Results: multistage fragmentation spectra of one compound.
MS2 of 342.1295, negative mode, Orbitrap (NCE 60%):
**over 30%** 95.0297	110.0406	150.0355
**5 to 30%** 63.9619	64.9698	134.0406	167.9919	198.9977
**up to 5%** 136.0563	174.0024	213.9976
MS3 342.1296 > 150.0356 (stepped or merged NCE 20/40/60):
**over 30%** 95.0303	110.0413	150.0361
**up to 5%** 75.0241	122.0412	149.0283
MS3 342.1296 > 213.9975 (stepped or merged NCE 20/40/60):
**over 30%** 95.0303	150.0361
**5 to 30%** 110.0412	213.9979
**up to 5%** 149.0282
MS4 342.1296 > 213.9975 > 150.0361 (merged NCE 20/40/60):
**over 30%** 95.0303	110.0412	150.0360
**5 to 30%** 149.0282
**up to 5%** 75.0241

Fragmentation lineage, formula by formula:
C15H21FN3O3S- -(C7H16N2O2S)-> C8H5FNO-
C15H21FN3O3S- -(C7H16N2)-> C8H5FNO3S- -(O2S)-> C8H5FNO-
1. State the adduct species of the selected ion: [M-H]-
2. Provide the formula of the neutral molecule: C15H22FN3O3S
3. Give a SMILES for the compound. CC1CC(NS(=O)(=O)c2cc(F)ccc2NCC(=O)N(C)C)C1
